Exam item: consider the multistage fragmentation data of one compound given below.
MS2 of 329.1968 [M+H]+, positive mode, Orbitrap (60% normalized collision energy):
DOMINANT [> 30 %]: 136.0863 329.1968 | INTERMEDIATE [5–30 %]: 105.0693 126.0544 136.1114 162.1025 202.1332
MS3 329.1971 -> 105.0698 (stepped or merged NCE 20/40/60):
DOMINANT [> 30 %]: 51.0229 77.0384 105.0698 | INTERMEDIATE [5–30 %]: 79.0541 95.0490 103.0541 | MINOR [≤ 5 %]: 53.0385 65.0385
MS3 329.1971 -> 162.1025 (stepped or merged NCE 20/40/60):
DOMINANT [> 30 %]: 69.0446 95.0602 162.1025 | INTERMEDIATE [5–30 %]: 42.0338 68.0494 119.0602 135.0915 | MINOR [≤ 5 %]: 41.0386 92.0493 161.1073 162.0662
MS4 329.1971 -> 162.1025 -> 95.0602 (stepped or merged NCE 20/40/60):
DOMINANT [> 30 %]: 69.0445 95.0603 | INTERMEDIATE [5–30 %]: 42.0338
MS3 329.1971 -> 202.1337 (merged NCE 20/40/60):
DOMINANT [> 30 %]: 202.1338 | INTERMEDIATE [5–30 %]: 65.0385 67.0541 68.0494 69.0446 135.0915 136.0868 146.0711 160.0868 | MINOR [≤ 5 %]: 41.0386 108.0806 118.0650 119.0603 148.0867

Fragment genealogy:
C18H25N4O2+ -(C10H16N4O2)-> C8H9+
C18H25N4O2+ -(C9H13NO2)-> C9H12N3+
C18H25N4O2+ -(C6H9NO2)-> C12H16N3+
1. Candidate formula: C18H24N4O2
2. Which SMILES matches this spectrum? CN1CC2(CC3CCC(C2)N3c2ccnc(C3CC3)n2)OCC1=O
